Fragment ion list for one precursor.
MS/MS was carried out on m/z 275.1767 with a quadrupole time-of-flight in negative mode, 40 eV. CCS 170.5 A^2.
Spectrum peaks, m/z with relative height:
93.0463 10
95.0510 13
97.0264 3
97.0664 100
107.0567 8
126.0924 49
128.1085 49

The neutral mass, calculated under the [M-H]- assumption, is 275.1767 + 1.0073 = 276.1840 Da.
Accurate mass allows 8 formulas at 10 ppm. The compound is C16H24N2O2 (+0.7 ppm, 6 rings plus double bonds).
Observed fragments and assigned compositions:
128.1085 C7H14NO-, loss of C9H9NO
126.0924 C7H12NO-, loss of C9H11NO
97.0664 C6H9O-, loss of C10H14N2O
95.0510 C6H7O-, loss of C10H16N2O
93.0463 C5H5N2-, loss of C11H18O2
Pretty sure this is CC(NC(=O)NCC1CCCCC1O)c1ccccc1 - formula checks out as C16H24N2O2.
Because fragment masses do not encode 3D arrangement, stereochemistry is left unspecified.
